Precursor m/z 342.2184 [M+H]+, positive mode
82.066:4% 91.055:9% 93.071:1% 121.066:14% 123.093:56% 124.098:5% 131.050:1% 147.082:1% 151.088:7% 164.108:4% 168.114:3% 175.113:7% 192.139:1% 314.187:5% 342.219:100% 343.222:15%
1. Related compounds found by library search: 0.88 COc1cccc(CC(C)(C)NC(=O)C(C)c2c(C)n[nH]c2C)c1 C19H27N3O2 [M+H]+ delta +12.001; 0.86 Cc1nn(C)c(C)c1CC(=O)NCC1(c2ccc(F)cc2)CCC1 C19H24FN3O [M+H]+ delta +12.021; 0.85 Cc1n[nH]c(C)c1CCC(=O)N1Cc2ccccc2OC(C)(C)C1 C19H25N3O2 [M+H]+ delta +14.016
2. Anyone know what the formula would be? C20H27N3O2
3. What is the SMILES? Cc1nn(C)c(C)c1CC(=O)NCC1(c2ccccc2OC)CCC1
4. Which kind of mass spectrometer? Bruker timsTOF Pro 2
5. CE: stepped 20/40/60 eV
6. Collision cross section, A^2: 187.7
